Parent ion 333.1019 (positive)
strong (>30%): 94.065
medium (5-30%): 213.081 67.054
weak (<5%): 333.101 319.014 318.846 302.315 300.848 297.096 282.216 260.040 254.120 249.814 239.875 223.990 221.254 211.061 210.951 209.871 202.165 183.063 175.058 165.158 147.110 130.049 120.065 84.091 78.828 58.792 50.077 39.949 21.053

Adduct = [M+H]+
Formula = C15H16N4O3S
Fragments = 211.061 C11H7N4O+, 94.065 C6H8N+, 67.054 C5H7+
Smiles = CS(=O)(=O)Nc1cccc(-c2noc(C3(C#N)CCCC3)n2)c1
Name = N-{3-[5-(1-cyanocyclopentyl)-1,2,4-oxadiazol-3-yl]phenyl}methanesulfonamide
Instrument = Bruker timsTOF Pro 2
Collision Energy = 20 eV
Ccs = 192.7
